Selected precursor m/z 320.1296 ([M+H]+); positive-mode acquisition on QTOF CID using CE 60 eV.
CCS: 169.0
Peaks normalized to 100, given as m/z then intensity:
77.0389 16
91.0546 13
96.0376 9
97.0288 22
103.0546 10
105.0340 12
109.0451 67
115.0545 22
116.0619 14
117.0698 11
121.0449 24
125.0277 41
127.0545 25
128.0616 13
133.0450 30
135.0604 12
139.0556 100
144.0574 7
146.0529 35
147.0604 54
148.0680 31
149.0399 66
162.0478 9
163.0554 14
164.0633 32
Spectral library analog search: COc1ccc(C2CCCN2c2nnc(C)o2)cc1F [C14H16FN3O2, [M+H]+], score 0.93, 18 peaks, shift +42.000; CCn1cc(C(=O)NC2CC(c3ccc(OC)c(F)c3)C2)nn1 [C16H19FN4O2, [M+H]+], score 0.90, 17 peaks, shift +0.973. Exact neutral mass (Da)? 319.1220. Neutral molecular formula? C17H18FNO4. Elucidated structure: COc1ccc(C2CCCN2Cc2ccoc2C(=O)O)cc1F. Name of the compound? 3-{[2-(3-fluoro-4-methoxyphenyl)pyrrolidin-1-yl]methyl}furan-2-carboxylic acid.
